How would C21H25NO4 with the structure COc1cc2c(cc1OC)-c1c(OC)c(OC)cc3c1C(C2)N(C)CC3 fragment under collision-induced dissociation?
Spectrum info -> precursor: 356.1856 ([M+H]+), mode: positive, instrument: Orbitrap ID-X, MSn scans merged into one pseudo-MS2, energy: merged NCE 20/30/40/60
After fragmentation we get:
294.1252	100
251.1066	52
310.1199	43
325.1434	39
279.1017	33
295.0966	29
267.1016	20
236.0833	16
356.1853	15
208.0883	9
220.0884	9
191.0854	8
221.0962	8
219.0805	8
239.1067	6
207.0805	6
